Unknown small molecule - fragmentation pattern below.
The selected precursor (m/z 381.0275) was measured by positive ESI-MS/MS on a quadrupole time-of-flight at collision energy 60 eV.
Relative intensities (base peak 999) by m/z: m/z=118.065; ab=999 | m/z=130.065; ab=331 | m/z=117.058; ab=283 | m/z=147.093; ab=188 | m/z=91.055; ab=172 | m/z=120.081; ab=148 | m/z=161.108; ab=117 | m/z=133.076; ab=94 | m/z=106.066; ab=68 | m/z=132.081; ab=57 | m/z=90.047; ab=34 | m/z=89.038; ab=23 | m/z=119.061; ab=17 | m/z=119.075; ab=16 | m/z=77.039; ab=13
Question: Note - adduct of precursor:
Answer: [M+H]+
Question: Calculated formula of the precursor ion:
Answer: C16H18BrN2O2S+
Question: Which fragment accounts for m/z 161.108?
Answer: C10H13N2+
Question: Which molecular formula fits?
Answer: C16H17BrN2O2S
Question: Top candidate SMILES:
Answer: CN1CCN(S(=O)(=O)c2cccc(Br)c2)c2ccccc2C1
